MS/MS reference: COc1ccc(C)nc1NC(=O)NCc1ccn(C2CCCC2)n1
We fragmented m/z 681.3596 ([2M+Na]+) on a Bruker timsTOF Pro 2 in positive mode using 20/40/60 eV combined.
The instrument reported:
# MINOR [below 5%]
214.096, 681.361
# INTERMEDIATE [5-30%]
188.116
# DOMINANT [above 30% of base peak]
161.069, 352.175
Ion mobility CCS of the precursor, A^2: 261.0
